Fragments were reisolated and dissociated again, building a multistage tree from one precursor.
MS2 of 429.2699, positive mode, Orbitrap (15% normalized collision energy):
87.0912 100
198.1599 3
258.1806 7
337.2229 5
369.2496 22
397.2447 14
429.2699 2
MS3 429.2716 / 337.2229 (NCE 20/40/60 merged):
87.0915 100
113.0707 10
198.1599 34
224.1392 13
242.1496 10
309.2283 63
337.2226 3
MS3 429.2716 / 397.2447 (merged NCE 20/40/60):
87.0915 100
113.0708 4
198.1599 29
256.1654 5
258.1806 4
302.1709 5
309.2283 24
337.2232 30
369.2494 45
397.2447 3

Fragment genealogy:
C20H37N4O6+, minus C3H8O3 gives C17H29N4O3+
C20H37N4O6+, minus CH4O gives C19H33N4O5+
Fragmented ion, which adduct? [M+H]+. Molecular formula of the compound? C20H36N4O6. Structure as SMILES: CCC(C)C(NC(=O)N1CCN(C(=O)NC(C(=O)OC)C(C)CC)CC1)C(=O)OC.
